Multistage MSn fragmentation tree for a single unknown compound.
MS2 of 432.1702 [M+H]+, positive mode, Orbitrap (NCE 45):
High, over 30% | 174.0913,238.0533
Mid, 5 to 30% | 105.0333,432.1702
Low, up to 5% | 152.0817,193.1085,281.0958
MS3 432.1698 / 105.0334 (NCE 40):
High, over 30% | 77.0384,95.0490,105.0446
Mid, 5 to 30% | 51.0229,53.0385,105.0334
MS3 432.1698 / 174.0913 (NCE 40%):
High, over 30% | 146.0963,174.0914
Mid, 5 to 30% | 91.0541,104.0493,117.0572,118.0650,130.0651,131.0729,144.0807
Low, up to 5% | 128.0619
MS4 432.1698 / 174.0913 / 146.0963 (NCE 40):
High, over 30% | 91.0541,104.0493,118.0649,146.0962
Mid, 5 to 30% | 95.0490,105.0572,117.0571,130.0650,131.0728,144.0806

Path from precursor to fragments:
C20H26N5O4S+, minus C13H21N5O3S gives C7H5O+
C20H26N5O4S+, minus C9H14N4O3S gives C11H12NO+, minus CO gives C10H12N+
Which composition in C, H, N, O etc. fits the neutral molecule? C20H25N5O4S. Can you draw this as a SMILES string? COc1ccc(N2CCN(C(=O)c3ccc(S(=O)(=O)N4CCCC4)cc3)CC2)nn1.
